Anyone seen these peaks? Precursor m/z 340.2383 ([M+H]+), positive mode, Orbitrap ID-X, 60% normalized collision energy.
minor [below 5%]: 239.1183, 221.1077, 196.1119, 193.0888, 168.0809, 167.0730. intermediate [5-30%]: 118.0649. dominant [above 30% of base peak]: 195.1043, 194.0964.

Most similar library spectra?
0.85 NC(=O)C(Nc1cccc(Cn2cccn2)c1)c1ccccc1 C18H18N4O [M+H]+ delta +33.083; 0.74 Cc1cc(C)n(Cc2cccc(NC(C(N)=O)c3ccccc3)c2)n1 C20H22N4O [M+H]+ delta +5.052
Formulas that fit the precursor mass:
C21H29N3O (-0.1 ppm), C11H27F2N9O (+1.1 ppm), C13H33N5O3S (+1.8 ppm), C14H26FN9 (+4.4 ppm), C19H34NO2P (-5.0 ppm); 8 CHNOPSFCl formulas within 5 ppm
Which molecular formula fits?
C21H29N3O
Precursor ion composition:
C21H30N3O+
m/z 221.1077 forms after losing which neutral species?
C6H17NO
Class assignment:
Organoheterocyclic compounds > Pyridines and derivatives > Pheniramines
What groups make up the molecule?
amide, tertiary amine, benzene ring, pyridine
Structure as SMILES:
CC(C)N(CCC(C(N)=O)(c1ccccc1)c1ccccn1)C(C)C
Can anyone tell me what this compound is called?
disopyramide
